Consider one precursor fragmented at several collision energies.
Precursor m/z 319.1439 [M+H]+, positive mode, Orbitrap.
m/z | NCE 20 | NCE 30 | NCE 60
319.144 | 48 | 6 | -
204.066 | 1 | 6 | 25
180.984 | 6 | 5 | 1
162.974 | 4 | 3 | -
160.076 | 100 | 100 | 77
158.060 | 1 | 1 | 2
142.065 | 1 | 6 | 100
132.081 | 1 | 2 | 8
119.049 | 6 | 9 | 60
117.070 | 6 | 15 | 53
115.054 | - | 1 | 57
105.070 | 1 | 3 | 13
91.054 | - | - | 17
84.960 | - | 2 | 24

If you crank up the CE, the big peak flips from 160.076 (C10H10NO+) to 142.065 (C10H8N+).
- Product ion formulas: 160.076 C10H10NO+; 142.065 C10H8N+; 117.070 C9H9+; 115.054 C9H7+; 105.070 C8H9+; 91.054 C7H7+
- What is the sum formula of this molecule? C20H18N2O2
- Deduced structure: c1cc(C)ccc1-c1cc(C(=O)N2CCc3ccccc3C2)no1
